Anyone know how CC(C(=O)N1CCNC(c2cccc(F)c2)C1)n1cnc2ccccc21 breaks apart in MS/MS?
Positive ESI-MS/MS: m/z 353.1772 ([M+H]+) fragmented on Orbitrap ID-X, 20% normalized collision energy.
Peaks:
intense: m/z 353.1768
moderate: m/z 179.0978
faint: m/z 85.0758, 207.1293, 218.0976
